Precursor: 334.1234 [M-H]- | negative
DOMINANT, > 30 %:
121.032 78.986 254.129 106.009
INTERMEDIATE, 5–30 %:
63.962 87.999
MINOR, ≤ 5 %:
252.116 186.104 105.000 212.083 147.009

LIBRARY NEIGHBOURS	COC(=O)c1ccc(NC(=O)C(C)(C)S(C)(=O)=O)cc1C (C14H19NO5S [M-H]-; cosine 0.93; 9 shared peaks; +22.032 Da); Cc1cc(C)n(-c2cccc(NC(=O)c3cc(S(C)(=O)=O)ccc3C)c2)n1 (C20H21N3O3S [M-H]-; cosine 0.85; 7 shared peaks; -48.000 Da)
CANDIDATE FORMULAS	C16H21N3O3S (+0.9 ppm), C13H25ClF3NOS (+2.8 ppm), C14H20F3N3OS (+8.2 ppm); 57 CHNOPSFCl formulas within 10 ppm
FORMULA	C16H21N3O3S
PRECURSOR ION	C16H20N3O3S-
SMILES	Cc1cc(C)n(-c2cccc(NC(=O)C(C)(C)S(C)(=O)=O)c2)n1
INSTRUMENT	Bruker timsTOF Pro 2
COLLISION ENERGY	40 eV
CCS	185.8
